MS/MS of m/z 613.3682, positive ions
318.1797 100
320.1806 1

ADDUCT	[2M+Na]+
FORMULA	C15H25N3O3
FRAGMENTS	318.1797 C15H25N3NaO3+
INSTRUMENT	Bruker timsTOF Pro 2
COLLISION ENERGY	60 eV
CCS	243.6
